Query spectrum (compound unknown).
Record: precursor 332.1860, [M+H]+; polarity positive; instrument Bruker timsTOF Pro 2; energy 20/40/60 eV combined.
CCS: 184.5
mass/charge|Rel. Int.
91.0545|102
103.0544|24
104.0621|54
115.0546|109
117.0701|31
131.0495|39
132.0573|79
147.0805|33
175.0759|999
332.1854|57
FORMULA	C19H25NO4
GROUPS	amide, alcohol, methoxy, benzene ring
SMILES	COc1ccc(C(=O)NC2CC(O)C23CCOCC3)cc1C1CC1
NAME	3-cyclopropyl-N-[(1R,3R)-3-hydroxy-7-oxaspiro[3.5]nonan-1-yl]-4-methoxybenzamide
